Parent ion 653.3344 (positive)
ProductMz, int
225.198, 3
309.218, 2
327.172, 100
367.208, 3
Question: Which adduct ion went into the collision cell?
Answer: [2M+H]+
Question: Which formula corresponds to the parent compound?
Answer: C19H22N2O3
Question: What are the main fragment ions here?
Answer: 327.172 C19H23N2O3+
Question: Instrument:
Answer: Bruker timsTOF Pro 2
Question: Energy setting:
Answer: 20 eV
Question: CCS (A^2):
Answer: 245.1
